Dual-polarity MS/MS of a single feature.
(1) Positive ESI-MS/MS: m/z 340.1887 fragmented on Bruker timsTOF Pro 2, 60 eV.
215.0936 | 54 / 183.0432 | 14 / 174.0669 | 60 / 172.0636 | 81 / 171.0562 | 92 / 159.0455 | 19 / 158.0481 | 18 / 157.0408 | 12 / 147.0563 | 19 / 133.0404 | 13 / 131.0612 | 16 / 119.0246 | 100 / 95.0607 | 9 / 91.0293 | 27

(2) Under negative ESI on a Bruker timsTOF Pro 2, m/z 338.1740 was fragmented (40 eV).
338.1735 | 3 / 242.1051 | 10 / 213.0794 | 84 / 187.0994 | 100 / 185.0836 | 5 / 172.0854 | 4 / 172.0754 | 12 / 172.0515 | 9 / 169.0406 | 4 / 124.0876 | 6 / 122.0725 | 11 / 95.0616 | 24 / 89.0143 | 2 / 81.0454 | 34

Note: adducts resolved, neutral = 339.1814 from 340.1887 as [M+H]+; 339.1813 from 338.1740 as [M-H]-.
formula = C17H21N7O
fragments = from the [M+H]+ precursor, 215.0936 C11H11N4O+; 147.0563 C8H7N2O+; 133.0404 C7H5N2O+; 119.0246 C6H3N2O+; 91.0293 C5H3N2+
smiles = Cc1cc(C)n(-c2ccc(NC(=O)N(C)Cc3cnn(C)c3)cn2)n1
name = 1-[6-(3,5-dimethyl-1H-pyrazol-1-yl)pyridin-3-yl]-3-methyl-3-[(1-methyl-1H-pyrazol-4-yl)methyl]urea
